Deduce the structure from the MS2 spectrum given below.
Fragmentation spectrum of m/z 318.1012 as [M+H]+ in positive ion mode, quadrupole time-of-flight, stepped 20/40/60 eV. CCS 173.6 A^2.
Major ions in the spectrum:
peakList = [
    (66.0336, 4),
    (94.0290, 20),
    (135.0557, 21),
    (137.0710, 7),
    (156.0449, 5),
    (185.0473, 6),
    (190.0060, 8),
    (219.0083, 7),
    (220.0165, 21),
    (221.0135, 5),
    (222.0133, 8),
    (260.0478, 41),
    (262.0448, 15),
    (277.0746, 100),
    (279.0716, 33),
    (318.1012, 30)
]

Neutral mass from [M+H]+: 318.1012 - 1.0073 = 317.0939 Da.
Formula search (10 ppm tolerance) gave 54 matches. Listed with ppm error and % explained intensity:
C16H16ClN3O2 +2.6 ppm, 80%
C15H16N3O3P +3.1 ppm, 78%
C11H17Cl2N7 +5.3 ppm, 78%
Most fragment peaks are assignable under C16H16ClN3O2, so it is kept (+2.6 ppm, RDBE 10).
My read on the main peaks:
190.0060 C10H5ClNO+, loss of C6H12N2O
156.0449 C10H6NO+, loss of C6H11ClN2O
137.0710 C7H9N2O+, loss of C9H8ClNO
135.0557 C7H7N2O+, loss of C9H10ClNO
66.0336 C4H4N+, loss of C12H13ClN2O2
Product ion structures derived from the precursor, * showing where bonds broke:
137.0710 *C(=O)c1cnc(C)nc1C
135.0557 *C(=O)c1cnc(C)nc1C
These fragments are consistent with 8-chloro-4-(2,4-dimethylpyrimidine-5-carbonyl)-2-methyl-3,4-dihydro-2H-1,4-benzoxazine, C16H16ClN3O2 (Cc1ncc(C(=O)N2CC(C)Oc3c(Cl)cccc32)c(C)n1).
